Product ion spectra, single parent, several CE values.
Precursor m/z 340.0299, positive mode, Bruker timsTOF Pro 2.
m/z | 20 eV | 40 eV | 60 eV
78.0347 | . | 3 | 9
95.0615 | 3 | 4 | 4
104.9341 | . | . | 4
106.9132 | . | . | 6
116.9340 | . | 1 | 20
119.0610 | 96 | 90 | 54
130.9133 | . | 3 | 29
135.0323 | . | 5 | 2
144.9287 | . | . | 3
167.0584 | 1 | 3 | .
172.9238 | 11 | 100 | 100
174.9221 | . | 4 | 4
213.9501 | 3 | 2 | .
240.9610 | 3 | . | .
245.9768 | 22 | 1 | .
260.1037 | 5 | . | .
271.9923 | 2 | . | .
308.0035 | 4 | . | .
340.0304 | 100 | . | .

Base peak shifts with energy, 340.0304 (C13H15BrN3O3+) first, then 172.9238 (C5H2BrO2+) at the top of the ramp.
Adduct	[M+H]+
Formula	C13H14BrN3O3
Name	2-[(4R)-1-(2-bromofuran-3-carbonyl)-4-methoxypyrrolidin-2-yl]-1H-imidazole
Smiles	COC1CC(c2ncc[nH]2)N(C(=O)c2ccoc2Br)C1
